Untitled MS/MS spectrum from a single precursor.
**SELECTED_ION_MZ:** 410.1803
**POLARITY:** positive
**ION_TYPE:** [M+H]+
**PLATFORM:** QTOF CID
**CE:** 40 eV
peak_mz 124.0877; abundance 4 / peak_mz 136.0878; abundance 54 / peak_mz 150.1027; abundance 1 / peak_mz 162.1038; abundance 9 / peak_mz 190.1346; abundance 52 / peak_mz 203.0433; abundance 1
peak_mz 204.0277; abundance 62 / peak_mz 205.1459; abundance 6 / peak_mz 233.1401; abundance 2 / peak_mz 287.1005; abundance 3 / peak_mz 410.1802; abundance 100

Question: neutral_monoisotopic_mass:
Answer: 409.1726
Question: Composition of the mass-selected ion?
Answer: C19H23F3N5O2+
Question: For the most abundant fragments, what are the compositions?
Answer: 287.1005 C13H14F3N2O2+, 204.0277 C8H5F3NO2+
Question: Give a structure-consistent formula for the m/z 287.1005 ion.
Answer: C13H14F3N2O2+
Question: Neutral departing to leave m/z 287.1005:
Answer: C6H9N3
Question: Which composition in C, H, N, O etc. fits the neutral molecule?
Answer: C19H22F3N5O2
Question: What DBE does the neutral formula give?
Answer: 10
Question: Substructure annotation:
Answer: amide; aniline nitrogen; pyridine; piperidine; pyrimidine; trifluoromethyl
Question: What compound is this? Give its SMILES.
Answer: CCc1cc(N2CCC(NC(=O)c3cccnc3OCC(F)(F)F)CC2)ncn1
